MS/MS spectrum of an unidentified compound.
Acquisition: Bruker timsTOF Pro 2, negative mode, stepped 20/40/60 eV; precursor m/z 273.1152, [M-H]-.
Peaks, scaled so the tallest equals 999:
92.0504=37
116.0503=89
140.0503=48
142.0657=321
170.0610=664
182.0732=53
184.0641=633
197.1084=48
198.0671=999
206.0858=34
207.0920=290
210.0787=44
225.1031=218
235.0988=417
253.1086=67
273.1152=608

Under [M-H]-, neutral M equals 273.1152 + 1.0073 = 274.1225 Da.
My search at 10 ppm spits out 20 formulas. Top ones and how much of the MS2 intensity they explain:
C14H15FN4O -1.9 ppm, 100%
C7H12F2N10 +3.8 ppm, 100%
C9H18N6O2S +4.7 ppm, 98%
Product-ion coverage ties C14H15FN4O with C7H12F2N10; formula assigned as C14H15FN4O (-1.9 ppm, RDBE 9).
Annotated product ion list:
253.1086 C14H13N4O-, loss of hydrogen fluoride (FH)
235.0988 C14H11N4-, loss of FH3O
198.0671 C11H8N3O-, loss of C3H6FN
170.0610 C11H8NO-, loss of C3H6FN3
142.0657 C10H8N-, loss of C4H6FN3O
116.0503 C8H6N-, loss of C6H8FN3O
Observed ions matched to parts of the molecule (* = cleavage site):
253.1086 *c1ccccc1CN(C(=O)c1n[nH]nc1C)C1CC1
170.0610 *C(=O)N(Cc1ccccc1*)C1CC1
142.0657 *c1ccccc1CN(*)C1CC1
With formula C14H15FN4O, the structure that explains the spectrum is Cc1n[nH]nc1C(=O)N(Cc1ccccc1F)C1CC1.
